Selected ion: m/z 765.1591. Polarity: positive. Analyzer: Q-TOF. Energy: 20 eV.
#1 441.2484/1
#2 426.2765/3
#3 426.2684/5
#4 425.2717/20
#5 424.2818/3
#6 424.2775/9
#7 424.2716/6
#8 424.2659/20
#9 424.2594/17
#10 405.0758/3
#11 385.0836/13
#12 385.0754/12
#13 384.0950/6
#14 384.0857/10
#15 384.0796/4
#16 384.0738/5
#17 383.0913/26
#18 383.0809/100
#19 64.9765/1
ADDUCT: [2M+H]+
NEUTRAL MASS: 382.0769
FORMULA: C15H18N4O4S2
